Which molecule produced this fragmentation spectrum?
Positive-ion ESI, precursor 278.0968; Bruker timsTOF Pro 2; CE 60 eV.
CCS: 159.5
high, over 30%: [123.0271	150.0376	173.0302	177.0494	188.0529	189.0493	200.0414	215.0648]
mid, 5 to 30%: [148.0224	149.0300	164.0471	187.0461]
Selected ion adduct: [M+H]+
Precursor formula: C13H16N3O2S+
State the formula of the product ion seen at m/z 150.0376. C8H8NS+
Fragment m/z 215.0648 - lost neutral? CH5NO2
Neutral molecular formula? C13H15N3O2S
From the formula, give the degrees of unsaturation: 8
Which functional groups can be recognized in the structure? amide, alcohol, aniline nitrogen, benzene ring, pyrrolidine, thiazole
What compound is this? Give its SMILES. Cc1cccc2nc(N3CC(O)CC3C(N)=O)sc12
